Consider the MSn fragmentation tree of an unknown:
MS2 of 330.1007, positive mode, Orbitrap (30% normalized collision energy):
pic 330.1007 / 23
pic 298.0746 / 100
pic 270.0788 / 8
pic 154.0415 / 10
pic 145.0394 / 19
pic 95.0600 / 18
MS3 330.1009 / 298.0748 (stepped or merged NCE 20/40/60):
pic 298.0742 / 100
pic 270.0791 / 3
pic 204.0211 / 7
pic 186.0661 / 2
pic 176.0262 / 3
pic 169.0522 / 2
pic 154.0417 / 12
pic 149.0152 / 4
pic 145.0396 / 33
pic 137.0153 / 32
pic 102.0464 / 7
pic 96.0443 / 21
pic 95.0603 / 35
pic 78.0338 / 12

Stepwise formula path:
C17H17ClN3O2+, minus CH4O gives C16H13ClN3O+
{"adduct": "[M+H]+", "formula": "C17H16ClN3O2", "smiles": "COC(CNc1cc(=O)n2ccccc2n1)c1ccccc1Cl"}
